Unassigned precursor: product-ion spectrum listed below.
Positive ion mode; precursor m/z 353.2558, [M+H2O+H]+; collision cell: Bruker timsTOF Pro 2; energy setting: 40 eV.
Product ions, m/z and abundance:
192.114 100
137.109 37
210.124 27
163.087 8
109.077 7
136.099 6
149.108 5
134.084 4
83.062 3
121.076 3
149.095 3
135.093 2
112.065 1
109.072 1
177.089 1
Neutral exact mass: 334.2369. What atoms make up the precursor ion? C18H33N4O3+. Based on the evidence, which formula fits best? C18H30N4O2. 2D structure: C1CC(COC)CCC1NC(=O)N1CC(C)(C)C1c1nccn1C.
